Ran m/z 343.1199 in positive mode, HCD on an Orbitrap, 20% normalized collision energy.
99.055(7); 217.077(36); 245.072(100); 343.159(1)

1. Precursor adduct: [M+H]+
2. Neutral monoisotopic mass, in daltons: 342.1128
3. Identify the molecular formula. C17H15FN4O3
4. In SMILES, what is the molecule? Cc1cc(NC(=O)C(C)n2nc(-c3ccc(F)cc3)ccc2=O)on1
